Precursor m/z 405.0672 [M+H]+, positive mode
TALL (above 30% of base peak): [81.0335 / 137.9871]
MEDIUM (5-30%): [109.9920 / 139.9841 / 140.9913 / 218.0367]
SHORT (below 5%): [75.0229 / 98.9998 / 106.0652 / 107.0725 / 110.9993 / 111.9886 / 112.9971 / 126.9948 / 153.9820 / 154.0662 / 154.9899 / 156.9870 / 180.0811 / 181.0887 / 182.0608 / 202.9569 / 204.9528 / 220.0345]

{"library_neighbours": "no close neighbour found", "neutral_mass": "404.0598", "formula": "C19H17ClN2O4S", "fragments": "218.0367 C12H9ClNO+, 110.9993 C6H4Cl+, 81.0335 C5H5O+", "smiles": "CN(c1ccccc1)S(=O)(=O)c1ccc(Cl)c(C(=O)NCc2ccco2)c1", "instrument": "Bruker timsTOF Pro 2", "collision_energy": "60 eV", "ccs": "185.0"}
